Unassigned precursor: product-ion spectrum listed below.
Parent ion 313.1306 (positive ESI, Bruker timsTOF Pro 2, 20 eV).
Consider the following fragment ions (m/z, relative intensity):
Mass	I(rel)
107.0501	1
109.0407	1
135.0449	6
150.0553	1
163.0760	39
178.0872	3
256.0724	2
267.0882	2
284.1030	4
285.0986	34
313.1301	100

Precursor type [M+H]+; M(neutral) = 313.1306 - 1.0073 = 312.1233 Da.
How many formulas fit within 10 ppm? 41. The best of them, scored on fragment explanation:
C9H16N10OS +1.3 ppm, 100%
C14H21N2O4P -1.8 ppm, 100%
C16H16N4O3 +3.5 ppm, 100%
Equal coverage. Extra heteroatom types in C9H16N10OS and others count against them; C16H16N4O3 stands (+3.5 ppm, RDBE 11).
Product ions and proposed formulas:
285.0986 C14H13N4O3+, loss of ethylene (C2H4)
178.0872 C10H12NO2+, loss of C6H5N3O
163.0760 C10H11O2+, loss of C6H6N4O
135.0449 C8H7O2+, loss of C8H10N4O
What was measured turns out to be CCOC(=O)c1ccc(CNc2ncnc3onc(C)c23)cc1, i.e. C16H16N4O3.
